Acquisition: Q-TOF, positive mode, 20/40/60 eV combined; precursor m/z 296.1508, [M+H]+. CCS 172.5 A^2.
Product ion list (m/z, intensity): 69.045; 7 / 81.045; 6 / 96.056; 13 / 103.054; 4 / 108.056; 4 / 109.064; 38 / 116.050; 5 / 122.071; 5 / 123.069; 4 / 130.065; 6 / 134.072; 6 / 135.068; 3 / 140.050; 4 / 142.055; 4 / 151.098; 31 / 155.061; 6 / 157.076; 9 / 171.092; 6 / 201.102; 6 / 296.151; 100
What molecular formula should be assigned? C16H17N5O. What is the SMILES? N#Cc1cccc(C2CN(Cc3nccc(N)n3)CCO2)c1.
